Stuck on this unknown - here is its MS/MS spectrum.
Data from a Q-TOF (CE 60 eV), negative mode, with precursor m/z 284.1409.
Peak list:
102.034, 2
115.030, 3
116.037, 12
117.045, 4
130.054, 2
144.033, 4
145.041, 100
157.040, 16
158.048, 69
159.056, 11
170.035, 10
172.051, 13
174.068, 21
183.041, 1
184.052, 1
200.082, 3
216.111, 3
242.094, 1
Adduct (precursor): [M-H]-
Formula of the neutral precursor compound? C16H19N3O2
What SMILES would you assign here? CC(C)N(Cc1nc2ccccc2c(=O)[nH]1)C(=O)C1CC1
